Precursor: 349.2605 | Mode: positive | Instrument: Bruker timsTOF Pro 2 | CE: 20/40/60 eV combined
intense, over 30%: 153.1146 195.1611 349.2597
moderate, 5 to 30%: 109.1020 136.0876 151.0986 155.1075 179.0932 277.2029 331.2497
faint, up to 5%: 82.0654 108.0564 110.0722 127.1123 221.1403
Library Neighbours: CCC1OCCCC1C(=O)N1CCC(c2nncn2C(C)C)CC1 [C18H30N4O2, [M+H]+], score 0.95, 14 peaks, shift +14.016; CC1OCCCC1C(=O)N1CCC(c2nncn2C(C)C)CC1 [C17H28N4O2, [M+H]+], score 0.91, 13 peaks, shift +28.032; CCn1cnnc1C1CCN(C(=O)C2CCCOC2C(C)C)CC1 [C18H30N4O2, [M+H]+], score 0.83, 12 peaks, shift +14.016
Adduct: [M+H]+
Formula: C19H32N4O2
Smiles: CC(C)C1OCCCC1C(=O)N1CCC(c2nncn2C(C)C)CC1
Name: 4-[4-(propan-2-yl)-4H-1,2,4-triazol-3-yl]-1-[2-(propan-2-yl)oxane-3-carbonyl]piperidine
